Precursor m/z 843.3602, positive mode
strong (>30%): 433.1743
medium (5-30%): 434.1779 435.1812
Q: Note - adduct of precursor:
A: [2M+Na]+
Q: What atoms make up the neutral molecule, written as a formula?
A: C23H26N2O5
Q: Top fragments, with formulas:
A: 433.1743 C23H26N2NaO5+
Q: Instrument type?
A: Bruker timsTOF Pro 2
Q: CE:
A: 20/40/60 eV combined
Q: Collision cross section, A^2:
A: 271.9
